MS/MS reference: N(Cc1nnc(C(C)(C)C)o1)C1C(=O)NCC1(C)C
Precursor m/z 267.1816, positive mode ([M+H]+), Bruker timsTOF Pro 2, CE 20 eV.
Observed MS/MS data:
- 141.103	100
- 267.182	43
- 127.087	13
- 113.108	6
- 210.160	6
- 84.081	5
Collision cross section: 168.4
